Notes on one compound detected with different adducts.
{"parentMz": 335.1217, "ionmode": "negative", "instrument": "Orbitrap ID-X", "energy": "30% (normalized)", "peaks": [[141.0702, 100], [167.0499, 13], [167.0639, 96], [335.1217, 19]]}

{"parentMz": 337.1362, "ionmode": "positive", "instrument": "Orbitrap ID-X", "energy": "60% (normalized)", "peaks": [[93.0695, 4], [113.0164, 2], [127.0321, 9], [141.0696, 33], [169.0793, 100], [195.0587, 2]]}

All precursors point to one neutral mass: 336.1290 from 335.1217 as [M-H]-, 336.1289 from 337.1362 as [M+H]+.
1. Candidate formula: C20H20N2OS
2. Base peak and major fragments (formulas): from the [M+H]+ precursor, 169.0793 C8H13N2S+, 141.0696 C11H9+, 127.0321 C5H7N2S+
3. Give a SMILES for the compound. CC1CCc2nc(NC(=O)Cc3cccc4ccccc34)sc2C1
